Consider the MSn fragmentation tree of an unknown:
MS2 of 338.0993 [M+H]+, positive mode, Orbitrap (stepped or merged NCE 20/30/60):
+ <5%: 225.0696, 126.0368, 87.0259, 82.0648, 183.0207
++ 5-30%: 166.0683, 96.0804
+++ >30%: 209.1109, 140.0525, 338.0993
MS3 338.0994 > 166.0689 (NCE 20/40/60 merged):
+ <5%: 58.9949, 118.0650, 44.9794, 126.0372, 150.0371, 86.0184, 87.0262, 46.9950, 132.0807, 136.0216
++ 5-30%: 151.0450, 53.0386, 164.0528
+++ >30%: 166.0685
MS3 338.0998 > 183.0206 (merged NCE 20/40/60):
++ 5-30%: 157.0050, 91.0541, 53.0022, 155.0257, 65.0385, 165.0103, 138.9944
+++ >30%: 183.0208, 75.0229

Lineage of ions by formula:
C15H20N3O2S2+ -(C6H8N2O2S)-> C9H12NS+
1. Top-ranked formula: C15H19N3O2S2
2. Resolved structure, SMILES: Cc1nc(C2CCCN(Cc3nc(C(=O)O)cs3)C2)sc1C
